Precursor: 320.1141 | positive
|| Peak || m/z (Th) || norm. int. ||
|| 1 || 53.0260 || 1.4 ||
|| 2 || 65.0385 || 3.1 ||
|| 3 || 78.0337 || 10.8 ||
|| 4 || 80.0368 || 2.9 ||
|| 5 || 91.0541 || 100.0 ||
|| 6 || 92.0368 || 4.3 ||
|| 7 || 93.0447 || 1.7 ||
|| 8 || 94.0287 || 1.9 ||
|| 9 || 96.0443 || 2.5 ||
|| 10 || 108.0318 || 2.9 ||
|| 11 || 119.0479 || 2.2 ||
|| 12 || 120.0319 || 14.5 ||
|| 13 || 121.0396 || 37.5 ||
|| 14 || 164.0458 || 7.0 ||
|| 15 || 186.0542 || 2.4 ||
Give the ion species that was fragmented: [M+H]+
Which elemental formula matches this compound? C17H13N5O2
What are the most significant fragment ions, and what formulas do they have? 164.0458 C7H6N3O2+; 91.0541 C7H7+
Fragment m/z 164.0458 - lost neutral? C10H8N2
Molecule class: Organooxygen compounds / Ethers
Functional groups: benzene ring; pyridine; pyrazole; pyrimidine
Annotated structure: O=c1nc(Oc2cnn(Cc3ccccc3)c2)[nH]c2cnccc12
Instrument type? Orbitrap ID-X
Which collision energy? 60% (normalized)
